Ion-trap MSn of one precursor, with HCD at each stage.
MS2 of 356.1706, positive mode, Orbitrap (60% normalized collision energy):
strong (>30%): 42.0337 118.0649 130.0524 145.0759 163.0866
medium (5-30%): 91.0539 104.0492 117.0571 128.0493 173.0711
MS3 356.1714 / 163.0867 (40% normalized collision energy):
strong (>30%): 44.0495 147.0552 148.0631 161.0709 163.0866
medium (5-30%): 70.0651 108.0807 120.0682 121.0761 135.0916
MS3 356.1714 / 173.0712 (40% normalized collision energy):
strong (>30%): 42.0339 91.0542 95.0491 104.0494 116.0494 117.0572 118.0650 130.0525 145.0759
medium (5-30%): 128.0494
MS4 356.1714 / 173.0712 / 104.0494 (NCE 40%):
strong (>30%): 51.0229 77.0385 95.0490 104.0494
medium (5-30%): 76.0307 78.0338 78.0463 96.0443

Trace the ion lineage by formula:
C18H22N5O3+, minus C9H11N3O2 gives C9H11N2O+
C18H22N5O3+, minus C8H13N3O2 gives C10H9N2O+, minus C3H3NO gives C7H6N+
adduct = [M+H]+
formula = C18H21N5O3
smiles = CN1C(=O)NC2(CCN(C(=O)c3cc(C#N)cc(N(C)C)c3)CC2)C1=O
